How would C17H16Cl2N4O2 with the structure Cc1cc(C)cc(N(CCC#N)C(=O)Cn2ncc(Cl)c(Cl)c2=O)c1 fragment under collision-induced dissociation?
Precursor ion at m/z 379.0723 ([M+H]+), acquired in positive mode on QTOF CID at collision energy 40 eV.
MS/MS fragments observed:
over 30%: 176.9625 [C5H3Cl2N2O+]. 5 to 30%: 149.9515, 204.9574 [C6H3Cl2N2O2+].
